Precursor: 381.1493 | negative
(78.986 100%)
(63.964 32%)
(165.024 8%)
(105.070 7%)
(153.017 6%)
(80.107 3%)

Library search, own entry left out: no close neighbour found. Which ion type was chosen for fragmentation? [M+HCOO]-. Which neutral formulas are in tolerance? C17H24N2O3S (+1.0 ppm), C13H23F2N4O2P (-4.7 ppm), C17H21FN2O4 (+7.6 ppm); 50 CHNOPSFCl formulas within 10 ppm. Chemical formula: C17H24N2O3S. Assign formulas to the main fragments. 105.070 C8H9-, 78.986 CH3O2S-, 63.964 O2S-. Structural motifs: sulfone, urea, benzene ring, pyrrolidine. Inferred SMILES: CC1CCC(NC(=O)N2CCC(S(C)(=O)=O)C2)c2ccccc21. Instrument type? Bruker timsTOF Pro 2. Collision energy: 60 eV. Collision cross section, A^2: 190.8.
